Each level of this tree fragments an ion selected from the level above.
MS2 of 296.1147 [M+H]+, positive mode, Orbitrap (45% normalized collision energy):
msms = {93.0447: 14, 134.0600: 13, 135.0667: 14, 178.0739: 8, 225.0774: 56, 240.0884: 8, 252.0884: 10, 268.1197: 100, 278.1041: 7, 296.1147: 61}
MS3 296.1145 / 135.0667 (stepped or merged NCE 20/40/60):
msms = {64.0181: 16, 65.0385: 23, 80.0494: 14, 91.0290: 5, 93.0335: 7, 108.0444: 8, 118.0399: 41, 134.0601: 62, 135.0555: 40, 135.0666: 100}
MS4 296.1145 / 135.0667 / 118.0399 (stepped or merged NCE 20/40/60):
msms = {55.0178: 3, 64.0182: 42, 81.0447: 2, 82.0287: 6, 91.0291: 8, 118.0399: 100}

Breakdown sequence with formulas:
C15H14N5O2+, minus C9H7NO2 gives C6H7N4+, minus H3N gives C6H4N3+
- Neutral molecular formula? C15H13N5O2
- Best-matching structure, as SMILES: O=C1Nc2cc(Nc3ncnc4[nH]ccc34)ccc2OC1C
